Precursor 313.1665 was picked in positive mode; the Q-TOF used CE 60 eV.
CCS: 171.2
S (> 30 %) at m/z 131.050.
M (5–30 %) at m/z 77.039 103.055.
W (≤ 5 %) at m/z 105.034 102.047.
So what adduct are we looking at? [M+H]+
Mass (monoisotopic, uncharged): 312.1586
Fingerprint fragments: 77.039 = phenyl
Proposed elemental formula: C17H20N4O2
Ring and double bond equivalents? 10
Moieties: tertiary amine, benzene ring, morpholine, furan
Predicted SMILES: CCn1cnnc1C1CN(Cc2cc3ccccc3o2)CCO1
